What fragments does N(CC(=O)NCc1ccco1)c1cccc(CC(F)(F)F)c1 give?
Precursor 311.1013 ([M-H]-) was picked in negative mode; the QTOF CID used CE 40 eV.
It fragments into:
SMALL PEAKS [below 5%]: [66.035 [C4H4N-]; 159.041; 69.034 [C4H5O-]; 134.039 [C8H5FN-]]
MID-SIZE PEAKS [5-30%]: [94.030 [C5H4NO-]; 67.018 [C4H3O-]; 78.034 [C5H4N-]; 231.075 [C10H10F3N2O-]; 159.044 [C8H6F3-]; 173.052]
BIG PEAKS [above 30% of base peak]: [96.046 [C5H6NO-]; 174.053 [C8H7F3N-]]
